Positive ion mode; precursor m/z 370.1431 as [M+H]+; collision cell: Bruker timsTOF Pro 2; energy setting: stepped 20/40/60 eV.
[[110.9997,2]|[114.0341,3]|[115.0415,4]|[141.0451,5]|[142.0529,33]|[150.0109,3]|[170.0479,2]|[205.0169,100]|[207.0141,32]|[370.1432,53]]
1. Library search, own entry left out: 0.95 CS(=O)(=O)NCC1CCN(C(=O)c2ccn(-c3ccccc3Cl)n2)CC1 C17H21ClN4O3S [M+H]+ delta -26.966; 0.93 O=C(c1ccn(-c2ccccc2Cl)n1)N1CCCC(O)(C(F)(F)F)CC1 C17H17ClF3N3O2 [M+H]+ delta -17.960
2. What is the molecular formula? C19H20ClN5O
3. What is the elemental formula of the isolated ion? C19H21ClN5O+
4. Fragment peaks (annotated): 205.0169 C10H6ClN2O+, 142.0529 C9H6N2+, 141.0451 C9H5N2+, 115.0415 C8H5N+
5. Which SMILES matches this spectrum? Cc1n[nH]cc1C1CCN(C(=O)c2ccn(-c3ccccc3Cl)n2)CC1
